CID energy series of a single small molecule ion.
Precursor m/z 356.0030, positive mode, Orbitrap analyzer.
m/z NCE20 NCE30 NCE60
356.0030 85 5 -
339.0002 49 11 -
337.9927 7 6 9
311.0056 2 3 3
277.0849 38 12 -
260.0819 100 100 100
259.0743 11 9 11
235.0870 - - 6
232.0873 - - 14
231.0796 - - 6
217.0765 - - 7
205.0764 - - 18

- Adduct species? [M+H]+
- Which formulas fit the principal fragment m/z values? 339.0002 C16H10BrN3O+; 277.0849 C16H11N3O2+; 260.0819 C16H10N3O+; 259.0743 C16H9N3O+; 232.0873 C15H10N3+
- Best-fit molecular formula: C16H10BrN3O2
- Class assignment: Indoles and derivatives / Hydroxyindoles
- Propose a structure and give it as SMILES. Brc1ccc2c(-c3[nH]c4ccccc4c3N=O)c(O)[nH]c2c1
